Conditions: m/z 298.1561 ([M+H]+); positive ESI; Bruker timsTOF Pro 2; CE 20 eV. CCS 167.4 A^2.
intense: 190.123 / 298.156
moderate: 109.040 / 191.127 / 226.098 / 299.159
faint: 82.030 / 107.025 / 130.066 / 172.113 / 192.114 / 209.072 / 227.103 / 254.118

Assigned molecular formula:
C17H19N3O2
Enter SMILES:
C(=O)(c1cncnc1)N1CC(c2ccccc2)OCC1(C)C
